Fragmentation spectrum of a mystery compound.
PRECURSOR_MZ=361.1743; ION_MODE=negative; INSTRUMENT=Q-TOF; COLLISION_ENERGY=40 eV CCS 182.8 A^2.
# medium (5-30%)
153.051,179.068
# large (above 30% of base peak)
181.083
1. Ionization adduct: [M-H]-
2. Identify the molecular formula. C20H24F2N2O2
3. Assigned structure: O=C1CCC(NC(=O)C2(c3cc(F)cc(F)c3)CCCC2)C2(CCC2)N1
